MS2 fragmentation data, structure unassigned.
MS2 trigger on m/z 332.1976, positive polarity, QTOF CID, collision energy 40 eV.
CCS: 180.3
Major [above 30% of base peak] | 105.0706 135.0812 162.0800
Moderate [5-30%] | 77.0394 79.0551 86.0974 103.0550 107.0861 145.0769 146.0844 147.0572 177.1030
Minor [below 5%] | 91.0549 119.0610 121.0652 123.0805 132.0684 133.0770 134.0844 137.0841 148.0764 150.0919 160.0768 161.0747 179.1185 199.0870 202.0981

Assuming [M+H]+, what neutral mass results? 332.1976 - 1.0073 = 331.1903 Da.
24 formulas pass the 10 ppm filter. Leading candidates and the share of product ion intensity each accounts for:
C18H25N3O3 +2.2 ppm, 99%
C12H26N7O2P +5.3 ppm, 98%
C11H22FN9O2 +6.9 ppm, 96%
Highest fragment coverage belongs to C18H25N3O3, which deviates by +2.2 ppm and has RDBE 8.
Peak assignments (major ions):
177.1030 C10H13N2O+, loss of C8H13NO2
162.0800 C9H10N2O+, loss of C9H16NO2
146.0844 C9H10N2+, loss of C9H16NO3
135.0812 C9H11O+, loss of C9H15N3O2
105.0706 C8H9+, loss of C10H17N3O3
86.0974 C5H12N+, loss of C13H14N2O3
79.0551 C6H7+, loss of C12H19N3O3
Bond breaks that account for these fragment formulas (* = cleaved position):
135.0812 *Cc1cc(C)ccc1OC
105.0706 *Cc1cc(C)ccc1*
86.0974 *NC(*)CC(C)C
Name: N-[(1S)-1-{3-[(2-methoxy-5-methylphenyl)methyl]-1,2,4-oxadiazol-5-yl}-3-methylbutyl]acetamide; Formula: C18H25N3O3; SMILES: O(C)c1ccc(C)cc1Cc1noc(C(CC(C)C)NC(C)=O)n1
